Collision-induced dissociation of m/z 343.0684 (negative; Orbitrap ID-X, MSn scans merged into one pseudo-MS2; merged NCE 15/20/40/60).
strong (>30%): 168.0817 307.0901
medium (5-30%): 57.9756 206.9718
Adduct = [M+Cl]-
Formula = C18H16N2OS
Fragments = 307.0901 C18H15N2OS-, 168.0817 C12H10N-, 57.9756 CNS-
Smiles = S=C(NCc1ccco1)Nc1ccc(-c2ccccc2)cc1
